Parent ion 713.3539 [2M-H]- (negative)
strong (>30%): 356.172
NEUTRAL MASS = 357.1801
FORMULA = C18H23N5O3
FRAGMENTS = 356.172 C18H22N5O3-
RDBE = 10
INSTRUMENT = Bruker timsTOF Pro 2
COLLISION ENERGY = 60 eV
CCS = 267.5
